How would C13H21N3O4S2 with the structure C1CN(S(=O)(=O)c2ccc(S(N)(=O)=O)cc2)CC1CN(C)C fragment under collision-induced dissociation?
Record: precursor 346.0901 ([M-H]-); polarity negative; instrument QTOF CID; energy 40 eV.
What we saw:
S (>30%): 107.038,155.004 [C6H5NO2S-]
M (5-30%): 91.043,282.129,282.150
CCS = 182.1
